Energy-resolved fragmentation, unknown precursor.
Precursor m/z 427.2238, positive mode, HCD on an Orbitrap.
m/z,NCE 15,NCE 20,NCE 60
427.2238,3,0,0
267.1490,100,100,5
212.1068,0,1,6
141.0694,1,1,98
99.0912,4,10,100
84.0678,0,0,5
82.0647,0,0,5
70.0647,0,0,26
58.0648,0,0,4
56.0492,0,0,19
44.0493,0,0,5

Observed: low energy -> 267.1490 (C17H19N2O+) base peak; high energy -> 99.0912 (C5H11N2+) base peak.
Which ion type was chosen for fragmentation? [M+H]+. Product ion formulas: 267.1490 C17H19N2O+; 141.0694 C11H9+; 99.0912 C5H11N2+; 70.0647 C4H8N+; 56.0492 C3H6N+. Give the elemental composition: C25H26N6O. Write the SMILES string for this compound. c1cc(C)ccc1-n1nnnc1CN1CCN(C(=O)Cc2cccc3ccccc23)CC1.
